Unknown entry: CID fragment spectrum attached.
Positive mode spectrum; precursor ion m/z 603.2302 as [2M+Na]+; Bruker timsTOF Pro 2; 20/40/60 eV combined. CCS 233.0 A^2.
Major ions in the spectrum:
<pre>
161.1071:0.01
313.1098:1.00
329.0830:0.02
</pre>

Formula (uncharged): C14H18N4OS
Please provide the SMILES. C1(c2nnc[nH]2)CCN(C(=O)CCc2cccs2)CC1
